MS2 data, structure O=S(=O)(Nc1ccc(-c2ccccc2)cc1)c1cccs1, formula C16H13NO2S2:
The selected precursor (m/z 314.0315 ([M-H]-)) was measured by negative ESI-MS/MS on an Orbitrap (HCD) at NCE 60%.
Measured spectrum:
56.980 5 / 70.995 10 / 77.965 2 (NO2S-) / 81.988 19 (C4H2S-) / 82.995 78 (C4H3S-) / 96.999 100 / 98.990 10 / 146.957 9 (C4H3O2S2-) / 166.065 15 (C12H8N-) / 167.073 50 (C12H9N-) / 168.081 3 (C12H10N-) / 216.081 6 / 218.097 5 / 249.060 3 / 250.068 7 / 314.031 18 (C16H12NO2S2-)
